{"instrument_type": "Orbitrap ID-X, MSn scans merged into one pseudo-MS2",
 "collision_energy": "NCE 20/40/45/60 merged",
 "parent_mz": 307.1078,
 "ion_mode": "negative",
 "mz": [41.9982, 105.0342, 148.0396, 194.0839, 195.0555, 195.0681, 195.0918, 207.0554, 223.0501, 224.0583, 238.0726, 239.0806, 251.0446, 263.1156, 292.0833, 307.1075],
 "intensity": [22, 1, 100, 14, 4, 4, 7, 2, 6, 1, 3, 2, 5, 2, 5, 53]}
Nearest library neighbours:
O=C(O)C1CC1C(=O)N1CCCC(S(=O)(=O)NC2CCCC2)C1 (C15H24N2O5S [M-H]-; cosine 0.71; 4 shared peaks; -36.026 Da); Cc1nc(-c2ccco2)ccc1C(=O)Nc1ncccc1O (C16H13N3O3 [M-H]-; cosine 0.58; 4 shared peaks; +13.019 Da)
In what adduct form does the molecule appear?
[M-H]-
Neutral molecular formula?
C18H16N2O3
Can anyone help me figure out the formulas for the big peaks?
292.0833 C17H12N2O3-; 251.0446 C14H7N2O3-; 223.0501 C13H7N2O2-; 195.0918 C13H11N2-; 195.0681 C13H9NO-; 195.0555 C12H7N2O-; 148.0396 C8H6NO2-; 41.9982 CNO-
Marker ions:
41.9982 = cyanate
Which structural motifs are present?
amide; lactam; benzene ring
Predicted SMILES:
c1cc2c(cc1C)NC(=O)c1cc(NC(=O)C3CC3)ccc1O2
